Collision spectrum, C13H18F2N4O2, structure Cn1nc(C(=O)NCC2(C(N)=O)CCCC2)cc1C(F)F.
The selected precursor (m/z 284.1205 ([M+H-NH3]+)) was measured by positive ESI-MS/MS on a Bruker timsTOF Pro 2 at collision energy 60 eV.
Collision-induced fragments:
strong (>30%): 90.046 139.031 [C6H4FN2O+] 159.036 [C6H5F2N2O+]
medium (5-30%): 77.039 104.061
